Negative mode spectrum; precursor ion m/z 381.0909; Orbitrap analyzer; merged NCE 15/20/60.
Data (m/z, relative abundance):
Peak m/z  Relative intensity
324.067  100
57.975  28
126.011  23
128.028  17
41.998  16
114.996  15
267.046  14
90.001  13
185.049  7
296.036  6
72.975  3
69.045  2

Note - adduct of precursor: [M-H]-. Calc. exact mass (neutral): 382.0979. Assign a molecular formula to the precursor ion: C15H18ClN6O2S-. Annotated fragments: 128.028 C6H7ClN-; 57.975 CNS-; 41.998 CNO-. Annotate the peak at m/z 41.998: CNO-. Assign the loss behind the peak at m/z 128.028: C9H11N5O2S. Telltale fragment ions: 41.998 = cyanate. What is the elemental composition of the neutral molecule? C15H19ClN6O2S. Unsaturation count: 9. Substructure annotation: amide; imide; aniline nitrogen; urea; thioether; benzene ring; aryl chloride. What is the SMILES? CCn1c(CNc2cccc(Cl)c2)nnc1SCC(=O)NC(=O)NC.
